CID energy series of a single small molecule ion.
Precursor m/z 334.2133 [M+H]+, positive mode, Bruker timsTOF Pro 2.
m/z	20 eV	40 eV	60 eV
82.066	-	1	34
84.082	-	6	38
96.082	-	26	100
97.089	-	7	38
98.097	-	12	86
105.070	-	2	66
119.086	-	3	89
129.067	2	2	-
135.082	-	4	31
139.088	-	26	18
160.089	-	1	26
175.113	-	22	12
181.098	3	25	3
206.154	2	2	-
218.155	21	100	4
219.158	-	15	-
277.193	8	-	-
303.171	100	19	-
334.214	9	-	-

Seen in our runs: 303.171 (C17H23N2O3+) tops the low-energy scan, 96.082 (C6H10N+) tops the high-energy scan.
FORMULA: C18H27N3O3
SMILES: CNC(=O)NC(=O)CCN1CCC(Oc2cc(C)ccc2C)CC1
